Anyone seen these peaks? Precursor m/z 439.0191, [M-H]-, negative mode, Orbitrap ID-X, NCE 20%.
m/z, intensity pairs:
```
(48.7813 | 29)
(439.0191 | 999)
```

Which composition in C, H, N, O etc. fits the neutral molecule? C16H10F6N2O4S. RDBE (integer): 10.
